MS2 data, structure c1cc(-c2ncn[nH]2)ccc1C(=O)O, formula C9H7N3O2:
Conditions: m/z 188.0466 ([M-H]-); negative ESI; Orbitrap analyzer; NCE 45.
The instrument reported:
Ion m/z: 41.0144 89.0397 116.0508 144.0569 160.0406 188.0470
Relative: 7 3 16 100 4 8
ion: - [C7H5-] - [C8H6N3-] - [C9H6N3O2-]
